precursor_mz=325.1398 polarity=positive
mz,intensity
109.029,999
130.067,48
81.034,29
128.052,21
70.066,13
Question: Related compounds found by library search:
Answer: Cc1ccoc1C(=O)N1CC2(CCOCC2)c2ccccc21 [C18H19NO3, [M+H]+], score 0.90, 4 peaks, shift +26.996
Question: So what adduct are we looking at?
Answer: [M+H]+
Question: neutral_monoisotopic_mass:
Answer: 324.1321
Question: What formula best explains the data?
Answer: C15H20N2O6
Question: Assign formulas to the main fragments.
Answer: 130.067 C9H8N+, 109.029 C6H5O2+
Question: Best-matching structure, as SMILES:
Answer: CC(=O)N(CC(=O)O)CC1CN(C(=O)c2ccoc2C)CCO1
Question: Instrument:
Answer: Bruker timsTOF Pro 2
Question: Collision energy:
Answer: 60 eV
Question: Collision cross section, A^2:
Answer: 240.8
